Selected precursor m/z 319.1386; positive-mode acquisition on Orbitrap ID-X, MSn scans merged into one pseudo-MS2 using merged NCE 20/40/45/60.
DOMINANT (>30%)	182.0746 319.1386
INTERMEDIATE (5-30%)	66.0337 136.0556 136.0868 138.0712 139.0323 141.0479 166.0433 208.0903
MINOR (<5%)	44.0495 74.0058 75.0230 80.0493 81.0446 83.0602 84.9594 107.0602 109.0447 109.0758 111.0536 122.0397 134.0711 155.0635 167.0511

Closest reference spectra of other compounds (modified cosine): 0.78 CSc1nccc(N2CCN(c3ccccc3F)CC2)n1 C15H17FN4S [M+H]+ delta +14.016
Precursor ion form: [M+H]+
Neutral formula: C16H19FN4S
Annotate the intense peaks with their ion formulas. 208.0903 C10H14N3S+; 182.0746 C8H12N3S+; 166.0433 C7H8N3S+
Going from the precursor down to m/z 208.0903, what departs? C6H6FN
Which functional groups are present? aniline nitrogen, thioether, benzene ring, piperazine, pyrimidine, aryl fluoride
Resolved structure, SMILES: CSc1ncc(C)c(N2CCN(c3ccc(F)cc3)CC2)n1
